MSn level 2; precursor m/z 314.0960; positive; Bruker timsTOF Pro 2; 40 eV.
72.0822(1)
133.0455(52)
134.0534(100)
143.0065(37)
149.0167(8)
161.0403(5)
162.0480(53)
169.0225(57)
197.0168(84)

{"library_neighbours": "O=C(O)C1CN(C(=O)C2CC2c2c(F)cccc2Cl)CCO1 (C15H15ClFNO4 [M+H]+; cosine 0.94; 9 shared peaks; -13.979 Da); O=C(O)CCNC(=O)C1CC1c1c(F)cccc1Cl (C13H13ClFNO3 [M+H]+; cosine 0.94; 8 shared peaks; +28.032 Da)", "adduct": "[M+H]+", "neutral_mass": "313.0881", "formula": "C15H17ClFNO3", "smiles": "Clc1cccc(F)c1C1CC1C(=O)NCC(C)(C)C(=O)O"}
